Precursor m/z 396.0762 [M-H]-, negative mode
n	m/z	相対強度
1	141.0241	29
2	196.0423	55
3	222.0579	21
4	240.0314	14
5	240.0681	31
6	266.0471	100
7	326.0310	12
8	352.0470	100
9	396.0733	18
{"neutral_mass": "397.0831", "candidate_formulas": "C17H19NO8S (+0.9 ppm), C12H17ClF5N3O4 (+1.8 ppm), C11H22Cl2FN3O7 (+4.0 ppm); 91 CHNOPSFCl formulas within 5 ppm", "formula": "C17H19NO8S", "fragments": "240.0314 C13H6NO4-", "smiles": "Cc1oc(=O)oc1COC(=O)C1=C(C2CCCO2)SC2C(C(C)O)C(=O)N12", "instrument": "Orbitrap ID-X", "collision_energy": "15% (normalized)"}
